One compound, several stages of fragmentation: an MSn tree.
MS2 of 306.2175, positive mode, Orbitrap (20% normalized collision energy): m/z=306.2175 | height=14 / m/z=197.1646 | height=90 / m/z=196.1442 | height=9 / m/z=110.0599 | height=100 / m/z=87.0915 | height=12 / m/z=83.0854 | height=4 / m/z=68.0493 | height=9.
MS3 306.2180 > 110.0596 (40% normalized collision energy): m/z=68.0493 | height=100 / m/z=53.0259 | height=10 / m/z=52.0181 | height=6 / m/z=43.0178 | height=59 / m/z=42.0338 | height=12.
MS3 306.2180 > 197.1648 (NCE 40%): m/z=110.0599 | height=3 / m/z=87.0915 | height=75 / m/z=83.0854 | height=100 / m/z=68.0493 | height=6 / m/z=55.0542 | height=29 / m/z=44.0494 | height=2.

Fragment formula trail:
C17H28N3O2+ -(C11H20N2O)-> C6H8NO+
C17H28N3O2+ -(C6H7NO)-> C11H21N2O+
Note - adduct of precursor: [M+H]+
Molecular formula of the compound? C17H27N3O2
Structure, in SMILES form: Cc1noc(C)c1CN1CCN(C(=O)C2CCCCC2)CC1
